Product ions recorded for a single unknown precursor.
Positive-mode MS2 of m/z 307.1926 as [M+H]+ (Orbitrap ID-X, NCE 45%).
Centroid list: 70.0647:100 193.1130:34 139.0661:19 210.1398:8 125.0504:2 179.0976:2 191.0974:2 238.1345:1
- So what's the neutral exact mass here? 306.1856
- Formula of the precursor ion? C16H24FN4O+
- Label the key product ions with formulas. 210.1398 C11H17FN3+, 193.1130 C11H14FN2+, 139.0661 C7H8FN2+, 70.0647 C4H8N+
- Can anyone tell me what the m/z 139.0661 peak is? C7H8FN2+
- Neutral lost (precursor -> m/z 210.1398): C5H7NO
- What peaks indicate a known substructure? 70.0647 = pyrrolinium (proline/pyrrolidine immonium)
- Which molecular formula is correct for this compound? C16H23FN4O
- Ring/double-bond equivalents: 7
- Groups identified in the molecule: amide; secondary amine; aniline nitrogen; pyridine; piperidine; pyrrolidine; aryl fluoride
- Structural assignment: O=C(NCC1CCCN(c2ccc(F)cn2)C1)C1CCCN1
